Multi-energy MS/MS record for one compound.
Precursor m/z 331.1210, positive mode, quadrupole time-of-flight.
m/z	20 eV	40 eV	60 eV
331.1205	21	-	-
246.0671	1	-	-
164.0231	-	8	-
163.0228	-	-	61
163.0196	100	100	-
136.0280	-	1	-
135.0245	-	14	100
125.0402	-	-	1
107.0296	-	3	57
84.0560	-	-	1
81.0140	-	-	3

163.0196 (C9H4FO2+) is most intense at low collision energy but is overtaken by 135.0245 (C8H4FO+) at high collision energy.
ADDUCT	[M+H]+
FRAGMENTS	163.0196 C9H4FO2+; 135.0245 C8H4FO+; 107.0296 C7H4F+
FORMULA	C16H15FN4O3
SMILES	n1cnc(C2COCCN2C(=O)c2ccc(F)c3occc23)n1C
